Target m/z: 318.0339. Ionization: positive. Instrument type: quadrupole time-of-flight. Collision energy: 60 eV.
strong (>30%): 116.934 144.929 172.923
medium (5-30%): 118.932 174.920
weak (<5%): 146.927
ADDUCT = [M+H]+
FORMULA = C12H16BrNO4
FRAGMENTS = 172.923 C5H2BrO2+; 144.929 C4H2BrO+; 116.934 C3H2Br+
NAME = (3S)-3-[(5-bromofuran-3-yl)formamido]-5-methylhexanoic acid
SMILES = CC(C)CC(CC(=O)O)NC(=O)c1coc(Br)c1
